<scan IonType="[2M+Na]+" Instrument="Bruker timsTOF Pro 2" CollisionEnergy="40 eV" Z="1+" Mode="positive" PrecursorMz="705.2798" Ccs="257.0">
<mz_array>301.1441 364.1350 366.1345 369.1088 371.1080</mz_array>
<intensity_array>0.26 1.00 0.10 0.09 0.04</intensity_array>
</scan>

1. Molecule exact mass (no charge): 341.1449
2. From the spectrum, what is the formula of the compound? C20H23NO2S
3. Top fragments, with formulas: 364.1350 C20H23NNaO2S+
